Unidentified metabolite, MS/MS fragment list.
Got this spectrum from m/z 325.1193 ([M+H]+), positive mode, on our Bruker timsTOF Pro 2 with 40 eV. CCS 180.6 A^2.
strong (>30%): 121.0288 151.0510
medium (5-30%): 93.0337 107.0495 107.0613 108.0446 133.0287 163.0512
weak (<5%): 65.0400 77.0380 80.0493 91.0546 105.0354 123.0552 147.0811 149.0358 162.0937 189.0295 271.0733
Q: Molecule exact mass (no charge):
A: 324.1110
Q: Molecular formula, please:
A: C18H16N2O4
Q: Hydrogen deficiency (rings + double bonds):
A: 12
Q: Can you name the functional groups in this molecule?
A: amide; benzene ring
Q: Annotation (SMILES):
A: O=C(Nc1ccc2oc(=O)[nH]c2c1)c1ccccc1OC1CCC1
Q: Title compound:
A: 2-cyclobutoxy-N-(2-oxo-2,3-dihydro-1,3-benzoxazol-5-yl)benzamide
